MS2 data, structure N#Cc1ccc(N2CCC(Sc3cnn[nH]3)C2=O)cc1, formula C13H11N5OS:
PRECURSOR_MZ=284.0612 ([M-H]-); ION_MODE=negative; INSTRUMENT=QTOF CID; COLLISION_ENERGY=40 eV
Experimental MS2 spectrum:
70.984:41 71.991:6 86.991:22[C3H3OS-] 98.008:3[C4H4NS-] 98.990:100[C4H3OS-] 99.998:76[C2H2N3S-] 102.035:5[C7H4N-] 117.046:15[C7H5N2-] 126.002:6 141.046:4[C9H5N2-] 157.076:5[C10H9N2-] 217.045:5[C11H9N2OS-]
Ion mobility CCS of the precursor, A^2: 162.9
